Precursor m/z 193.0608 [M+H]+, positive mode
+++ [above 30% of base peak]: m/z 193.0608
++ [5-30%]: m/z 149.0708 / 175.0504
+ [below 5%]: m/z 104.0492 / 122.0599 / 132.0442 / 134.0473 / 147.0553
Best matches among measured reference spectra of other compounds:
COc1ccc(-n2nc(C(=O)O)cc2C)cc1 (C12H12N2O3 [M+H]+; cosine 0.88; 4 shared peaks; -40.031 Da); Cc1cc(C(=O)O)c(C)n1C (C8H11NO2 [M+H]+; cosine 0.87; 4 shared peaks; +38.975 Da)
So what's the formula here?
C9H8N2O3
Losses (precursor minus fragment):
H2O (water) to 175.0504; CO2 (carbon dioxide) to 149.0708
Q: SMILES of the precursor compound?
Cn1ncc2cc(C(=O)O)cc(O)c21
Which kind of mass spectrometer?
Orbitrap ID-X
Which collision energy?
NCE 20
